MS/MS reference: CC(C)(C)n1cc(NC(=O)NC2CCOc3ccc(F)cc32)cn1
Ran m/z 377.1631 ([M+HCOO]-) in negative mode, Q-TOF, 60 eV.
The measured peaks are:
Abundant [> 30 %]: 111.026
Less abundant [5–30 %]: 91.019 / 166.068
Low abundance [≤ 5 %]: 81.033 / 136.022
